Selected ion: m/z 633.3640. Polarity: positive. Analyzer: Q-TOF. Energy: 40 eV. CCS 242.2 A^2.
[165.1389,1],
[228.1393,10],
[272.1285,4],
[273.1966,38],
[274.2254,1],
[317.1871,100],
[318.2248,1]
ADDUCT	[2M+H]+
NEUTRAL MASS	316.1787
FORMULA	C18H24N2O3
PRECURSOR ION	C36H49N4O6+
FRAGMENTS	317.1871 C18H25N2O3+; 273.1966 C17H25N2O+; 228.1393 C15H18NO+
SMILES	CN(C)CCc1ccc(NC(=O)C2(C(=O)O)CC=CCC2)cc1
